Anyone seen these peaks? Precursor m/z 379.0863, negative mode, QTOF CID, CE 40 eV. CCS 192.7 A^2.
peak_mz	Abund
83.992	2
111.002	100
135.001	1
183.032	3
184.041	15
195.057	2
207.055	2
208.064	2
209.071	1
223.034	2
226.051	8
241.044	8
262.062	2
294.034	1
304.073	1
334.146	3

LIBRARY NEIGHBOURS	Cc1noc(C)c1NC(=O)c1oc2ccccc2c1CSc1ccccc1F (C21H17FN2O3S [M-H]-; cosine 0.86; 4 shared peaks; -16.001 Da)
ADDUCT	[M-H]-
FORMULA	C19H16N4O3S
FRAGMENTS	241.044 C13H9N2OS-; 226.051 C13H8NO3-; 111.002 C4H3N2S-
SMILES	Cc1noc(C)c1NC(=O)c1oc2ccccc2c1CSc1ncccn1
NAME	N-(3,5-dimethyl-1,2-oxazol-4-yl)-3-[(pyrimidin-2-ylsulfanyl)methyl]-1-benzofuran-2-carboxamide
